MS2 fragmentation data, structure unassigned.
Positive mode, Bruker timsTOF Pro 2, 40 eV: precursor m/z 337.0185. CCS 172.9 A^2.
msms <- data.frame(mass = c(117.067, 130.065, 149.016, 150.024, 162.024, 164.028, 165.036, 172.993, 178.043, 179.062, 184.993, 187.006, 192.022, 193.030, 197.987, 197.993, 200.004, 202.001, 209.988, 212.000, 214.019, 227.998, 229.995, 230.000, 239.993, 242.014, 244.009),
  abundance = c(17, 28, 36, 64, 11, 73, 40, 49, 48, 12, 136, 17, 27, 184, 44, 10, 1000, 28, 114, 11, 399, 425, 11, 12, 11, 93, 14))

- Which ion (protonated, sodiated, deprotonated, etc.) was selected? [M+H]+
- Uncharged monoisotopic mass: 336.0102
- Identify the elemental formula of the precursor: C12H15Cl2N2O3S+
- Can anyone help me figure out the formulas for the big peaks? 227.998 C10H8Cl2NO+, 214.019 C10H10Cl2N+, 200.004 C9H8Cl2N+
- Label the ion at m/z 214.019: C10H10Cl2N+
- Neutral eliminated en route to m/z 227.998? C2H7NO2S
- From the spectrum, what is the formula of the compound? C12H14Cl2N2O3S
- Sum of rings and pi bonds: 6
- Annotated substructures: amide; sulfonamide; benzene ring; aryl chloride
- Report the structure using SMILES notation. CNS(=O)(=O)CC(=O)N1CCc2cc(Cl)cc(Cl)c2C1
